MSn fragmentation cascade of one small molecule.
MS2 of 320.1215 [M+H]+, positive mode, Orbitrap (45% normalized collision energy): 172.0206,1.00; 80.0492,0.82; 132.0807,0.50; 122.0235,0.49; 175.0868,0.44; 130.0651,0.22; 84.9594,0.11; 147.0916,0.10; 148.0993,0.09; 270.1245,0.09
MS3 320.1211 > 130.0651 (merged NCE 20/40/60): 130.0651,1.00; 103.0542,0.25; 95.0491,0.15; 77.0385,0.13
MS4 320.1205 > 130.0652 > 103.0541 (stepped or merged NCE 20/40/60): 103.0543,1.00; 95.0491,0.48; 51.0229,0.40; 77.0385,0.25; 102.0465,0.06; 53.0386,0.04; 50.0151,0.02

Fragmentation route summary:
C16H16F2N3O2+ -(C7H8F2N2O2)-> C9H8N+ -(CHN)-> C8H7+
{"formula": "C16H15F2N3O2", "smiles": "n1cc(C(=O)N2CCCC2c2ccncc2)ccc1OC(F)F"}
